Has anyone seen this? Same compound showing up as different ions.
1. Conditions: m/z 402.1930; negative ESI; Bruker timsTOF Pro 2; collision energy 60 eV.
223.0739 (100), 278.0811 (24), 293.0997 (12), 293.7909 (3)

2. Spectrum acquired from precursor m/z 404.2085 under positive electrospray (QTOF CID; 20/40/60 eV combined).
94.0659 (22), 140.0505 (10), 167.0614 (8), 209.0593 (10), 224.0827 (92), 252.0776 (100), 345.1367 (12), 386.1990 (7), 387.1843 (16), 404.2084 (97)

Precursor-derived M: 403.2003 from 402.1930 as [M-H]-, 403.2012 from 404.2085 as [M+H]+.
{"formula": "C23H25N5O2", "fragments": "from the [M-H]- precursor, 278.0811 C15H10N4O2-", "smiles": "CC(CCc1cccn1C)NC(=O)c1cccc(-c2cnc3[nH]c(=O)n(C)c3c2)c1"}
